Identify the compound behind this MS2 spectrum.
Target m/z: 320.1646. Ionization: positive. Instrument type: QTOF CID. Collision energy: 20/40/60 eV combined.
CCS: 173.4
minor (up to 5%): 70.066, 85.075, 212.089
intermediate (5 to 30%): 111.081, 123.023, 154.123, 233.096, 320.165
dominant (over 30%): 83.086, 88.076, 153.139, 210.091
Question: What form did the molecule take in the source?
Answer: [M+H]+
Question: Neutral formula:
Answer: C13H25N3O4S
Question: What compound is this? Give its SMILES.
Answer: O=C(CC1CCCC1)NCCNS(=O)(=O)N1CCOCC1
